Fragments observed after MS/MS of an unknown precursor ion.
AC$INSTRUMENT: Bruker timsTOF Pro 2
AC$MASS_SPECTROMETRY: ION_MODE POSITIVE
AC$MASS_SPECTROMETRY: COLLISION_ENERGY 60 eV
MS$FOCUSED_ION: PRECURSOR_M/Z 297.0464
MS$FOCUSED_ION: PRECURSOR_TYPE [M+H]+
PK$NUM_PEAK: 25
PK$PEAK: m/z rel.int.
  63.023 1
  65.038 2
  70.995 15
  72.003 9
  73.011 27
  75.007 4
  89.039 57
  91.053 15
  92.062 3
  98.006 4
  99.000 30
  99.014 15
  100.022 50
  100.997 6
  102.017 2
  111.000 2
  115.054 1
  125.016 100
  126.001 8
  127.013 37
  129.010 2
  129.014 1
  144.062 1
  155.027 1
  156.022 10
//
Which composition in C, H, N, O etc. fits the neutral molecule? C13H13ClN2O2S. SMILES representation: COc1ccc(Cl)cc1CNC(=O)c1scnc1C.
